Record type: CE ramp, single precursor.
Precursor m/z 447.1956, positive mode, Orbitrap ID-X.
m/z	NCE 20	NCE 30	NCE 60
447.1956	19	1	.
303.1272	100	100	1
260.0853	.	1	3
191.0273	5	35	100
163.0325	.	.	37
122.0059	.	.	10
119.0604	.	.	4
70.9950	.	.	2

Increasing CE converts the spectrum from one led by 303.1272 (C15H19N4OS+) to one led by 191.0273 (C9H7N2OS+).
adduct: [M+H]+
formula: C24H26N6OS
smiles: Cc1nc(-n2cccc2)sc1C(=O)N1CCN(CCn2ccnc2-c2ccccc2)CC1
